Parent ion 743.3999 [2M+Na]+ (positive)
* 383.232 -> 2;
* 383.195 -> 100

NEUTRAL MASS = 360.2049
FORMULA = C20H28N2O4
FRAGMENTS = 383.195 C20H28N2NaO4+
INSTRUMENT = Bruker timsTOF Pro 2
COLLISION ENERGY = 40 eV
CCS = 281.0
